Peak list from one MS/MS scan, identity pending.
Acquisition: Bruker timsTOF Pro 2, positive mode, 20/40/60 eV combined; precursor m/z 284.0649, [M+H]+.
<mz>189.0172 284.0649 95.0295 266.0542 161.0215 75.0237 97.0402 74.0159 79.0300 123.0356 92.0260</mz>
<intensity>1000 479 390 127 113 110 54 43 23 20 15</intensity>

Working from [M+H]+: M = 284.0649 - 1.0073 = 283.0576 Da.
Taking C12H8F3N3O2 from the 35 candidates at 10 ppm (+2.7 ppm error, RDBE 9).
Given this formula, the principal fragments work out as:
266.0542 C12H7F3N3O+, loss of water (H2O)
189.0172 C8H4F3O2+, loss of C4H5N3
161.0215 C7H4F3O+, loss of C5H5N3O
The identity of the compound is O=C(Nc1ncccn1)c1ccc(OC(F)(F)F)cc1, formula C12H8F3N3O2.
